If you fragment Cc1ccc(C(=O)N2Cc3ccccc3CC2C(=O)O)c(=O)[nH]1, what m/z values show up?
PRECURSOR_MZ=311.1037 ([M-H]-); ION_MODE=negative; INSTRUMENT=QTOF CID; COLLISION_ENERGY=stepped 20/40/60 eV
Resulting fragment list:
267.114 100 C16H15N2O2-
176.072 66 C10H10NO2-
311.104 28 C17H15N2O4-
108.045 15 C6H6NO-
249.103 14 C16H13N2O-
105.070 3 C8H9-
247.087 3 C16H11N2O-
130.066 2 C9H8N-
